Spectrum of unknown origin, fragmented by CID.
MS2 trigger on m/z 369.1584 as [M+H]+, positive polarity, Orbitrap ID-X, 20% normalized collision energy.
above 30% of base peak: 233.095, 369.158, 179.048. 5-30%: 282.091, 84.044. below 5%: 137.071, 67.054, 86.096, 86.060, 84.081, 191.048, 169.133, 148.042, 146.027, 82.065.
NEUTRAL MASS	368.1518
FRAGMENTS	282.091 C12H16N3O3S+, 233.095 C9H17N2O3S+, 179.048 C5H11N2O3S+
FORMULA	C16H24N4O4S
RDBE	7
SMILES	O=S(=O)(N1CCOCC1)N1CCC(COc2ccc(C3CC3)nn2)C1
